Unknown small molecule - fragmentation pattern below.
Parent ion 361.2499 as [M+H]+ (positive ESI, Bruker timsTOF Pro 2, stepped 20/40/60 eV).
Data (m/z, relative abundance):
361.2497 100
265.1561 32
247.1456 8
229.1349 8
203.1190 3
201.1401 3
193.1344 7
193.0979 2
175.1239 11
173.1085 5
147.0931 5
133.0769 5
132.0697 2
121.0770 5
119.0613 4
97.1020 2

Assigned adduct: [M+H]+. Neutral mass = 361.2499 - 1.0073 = 360.2426 Da.
With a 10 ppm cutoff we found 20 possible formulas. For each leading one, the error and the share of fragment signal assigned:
C14H32N8OS +1.8 ppm, 53%
C19H29FN6 -3.2 ppm, 59%
C21H32N2O3 +3.7 ppm, 100%
C15H33N6O2P +6.6 ppm, 47%
Peak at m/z 193.0979: consistent with C10H13N2O2+ from C21H32N2O3, impossible for C19H29FN6.
Fragment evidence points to C21H32N2O3; deviation +3.7 ppm, 7 rings plus double bonds.
Working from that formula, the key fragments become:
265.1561 C14H21N2O3+, loss of C7H12
247.1456 C14H19N2O2+, loss of C7H14O
229.1349 C14H17N2O+, loss of C7H16O2
193.1344 C11H17N2O+, loss of C10H16O2
175.1239 C11H15N2+, loss of C10H18O3
Which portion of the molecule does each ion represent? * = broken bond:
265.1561 *OC(C)C(=O)Nc1ccccc1N1CCC(O)CC1
247.1456 *C(C)C(=O)Nc1ccccc1N1CCC(O)CC1
229.1349 *C1CCN(c2ccccc2NC(=O)C(*)C)CC1
193.1344 *Nc1ccccc1N1CCC(O)CC1
Everything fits C1CCCCC(OC(C)C(=O)Nc2ccccc2N2CCC(O)CC2)C1, a C21H32N2O3 molecule.
